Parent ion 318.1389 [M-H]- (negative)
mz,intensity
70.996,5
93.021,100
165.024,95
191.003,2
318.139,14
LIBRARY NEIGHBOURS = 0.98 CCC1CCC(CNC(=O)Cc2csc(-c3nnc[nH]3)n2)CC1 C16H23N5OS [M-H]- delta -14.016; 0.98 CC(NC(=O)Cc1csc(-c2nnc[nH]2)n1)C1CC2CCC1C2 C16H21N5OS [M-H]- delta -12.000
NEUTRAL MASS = 319.1467
FORMULA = C15H21N5OS
SMILES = c1nnc(-c2nc(CC(=O)NC3C(C)CCCC3C)cs2)[nH]1
INSTRUMENT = Bruker timsTOF Pro 2
COLLISION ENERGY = 40 eV
CCS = 175.3
